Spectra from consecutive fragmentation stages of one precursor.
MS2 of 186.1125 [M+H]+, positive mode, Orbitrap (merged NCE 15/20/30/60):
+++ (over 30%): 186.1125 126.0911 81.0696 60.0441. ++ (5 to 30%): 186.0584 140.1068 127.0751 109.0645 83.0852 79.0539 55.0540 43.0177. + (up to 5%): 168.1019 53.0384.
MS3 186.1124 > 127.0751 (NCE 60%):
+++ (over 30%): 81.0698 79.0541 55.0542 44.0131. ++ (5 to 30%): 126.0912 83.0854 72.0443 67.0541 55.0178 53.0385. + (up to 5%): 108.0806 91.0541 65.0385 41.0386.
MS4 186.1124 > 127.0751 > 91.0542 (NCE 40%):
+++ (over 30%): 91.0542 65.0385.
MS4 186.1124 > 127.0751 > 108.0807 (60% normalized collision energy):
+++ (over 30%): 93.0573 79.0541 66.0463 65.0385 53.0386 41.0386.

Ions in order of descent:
C9H16NO3+ -(C2H5NO)-> C7H11O2+ -(H4O2)-> C7H7+
Formula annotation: C9H15NO3. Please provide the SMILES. CC(=O)NC1CCC(C(=O)O)CC1.
